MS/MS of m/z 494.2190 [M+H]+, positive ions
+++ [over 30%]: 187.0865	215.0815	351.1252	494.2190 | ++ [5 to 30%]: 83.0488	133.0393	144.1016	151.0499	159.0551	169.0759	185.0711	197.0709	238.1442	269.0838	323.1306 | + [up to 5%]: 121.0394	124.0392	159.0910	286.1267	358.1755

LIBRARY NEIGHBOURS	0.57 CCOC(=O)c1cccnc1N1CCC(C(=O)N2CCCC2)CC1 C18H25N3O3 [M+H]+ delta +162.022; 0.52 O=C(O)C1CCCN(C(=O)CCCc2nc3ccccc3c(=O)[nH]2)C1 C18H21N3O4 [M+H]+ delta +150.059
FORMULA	C26H28FN5O4
GROUPS	amide, benzene ring, pyridine, piperidine, aryl fluoride
SMILES	O1CCOC12CCN(C(=O)C1CCN(c3ncccc3-c3nc(-c4cccc(F)c4)no3)CC1)CC2
INSTRUMENT	Orbitrap ID-X
COLLISION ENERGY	merged NCE 20/45/60
